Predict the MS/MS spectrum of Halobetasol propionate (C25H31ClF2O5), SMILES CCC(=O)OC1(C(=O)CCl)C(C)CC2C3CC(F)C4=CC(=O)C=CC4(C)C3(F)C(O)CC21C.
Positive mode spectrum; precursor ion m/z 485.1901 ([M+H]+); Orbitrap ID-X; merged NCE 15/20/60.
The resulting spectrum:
**tall** 133.1009 [C10H13+] 121.0648 [C8H9O+] 91.0545 [C7H7+]
**medium** 261.1273 105.0702 [C8H9+] 171.0807 [C12H11O+] 353.1299 279.1377 275.1425 145.0652 159.0808
